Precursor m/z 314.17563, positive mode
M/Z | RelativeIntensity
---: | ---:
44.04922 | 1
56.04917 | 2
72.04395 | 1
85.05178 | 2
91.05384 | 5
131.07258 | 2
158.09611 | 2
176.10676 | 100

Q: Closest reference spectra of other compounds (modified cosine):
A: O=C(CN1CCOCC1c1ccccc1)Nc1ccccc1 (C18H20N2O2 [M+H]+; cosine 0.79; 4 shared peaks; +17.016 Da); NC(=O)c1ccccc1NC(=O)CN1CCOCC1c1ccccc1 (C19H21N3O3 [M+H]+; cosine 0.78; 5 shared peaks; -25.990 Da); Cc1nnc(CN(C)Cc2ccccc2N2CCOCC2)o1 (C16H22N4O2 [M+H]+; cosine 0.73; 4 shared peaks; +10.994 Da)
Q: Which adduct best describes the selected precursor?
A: [M+H]+
Q: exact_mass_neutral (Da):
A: 313.1678
Q: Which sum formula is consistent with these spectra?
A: C19H23NO3
Q: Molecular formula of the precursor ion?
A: C19H24NO3+
Q: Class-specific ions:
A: 91.05384 = benzyl/tropylium
Q: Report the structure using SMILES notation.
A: C1NCCOC1C(Oc1ccccc1OCC)c1ccccc1
Q: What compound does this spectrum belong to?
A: Reboxetine
Q: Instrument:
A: Orbitrap ID-X
Q: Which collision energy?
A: NCE 20%
